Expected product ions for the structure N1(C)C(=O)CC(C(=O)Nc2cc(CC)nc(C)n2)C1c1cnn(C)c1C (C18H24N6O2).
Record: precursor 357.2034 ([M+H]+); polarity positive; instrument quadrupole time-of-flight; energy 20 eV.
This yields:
mass_to_charge: [164.0827, 357.2040, 194.1297, 138.1032, 220.1090, 261.1350, 192.1134, 326.1616, 316.1760, 139.0872]
y: [1.000, 0.789, 0.458, 0.268, 0.184, 0.056, 0.038, 0.035, 0.024, 0.020]
Ion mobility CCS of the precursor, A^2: 194.7
